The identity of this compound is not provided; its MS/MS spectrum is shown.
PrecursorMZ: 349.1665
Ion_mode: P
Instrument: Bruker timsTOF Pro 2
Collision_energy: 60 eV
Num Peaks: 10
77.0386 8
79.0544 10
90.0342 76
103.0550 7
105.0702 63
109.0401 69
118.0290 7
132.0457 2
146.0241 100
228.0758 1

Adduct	[M+H]+
Formula	C20H20N4O2
Groups	amide, benzene ring, pyrazole
Smiles	Cc1ccc(CNC(=O)c2ccccc2NC(=O)c2ccnn2C)cc1
